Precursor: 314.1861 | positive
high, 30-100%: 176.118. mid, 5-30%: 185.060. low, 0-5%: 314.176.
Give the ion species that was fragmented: [M+H]+
Formula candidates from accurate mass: C8H21F2N9O2 (+0.6 ppm), C18H23N3O2 (-0.6 ppm), C9H25FN7O2P (-1.0 ppm), C11H23N9S (-2.8 ppm); 13 CHNOPSFCl formulas within 5 ppm
Identify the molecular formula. C18H23N3O2
Annotate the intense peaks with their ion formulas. 176.118 C10H14N3+
Best-matching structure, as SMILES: C1CCN(c2nc(C)cc(C)n2)C1c1ccc(OC)cc1OC
Instrument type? Orbitrap ID-X
CE: NCE 20
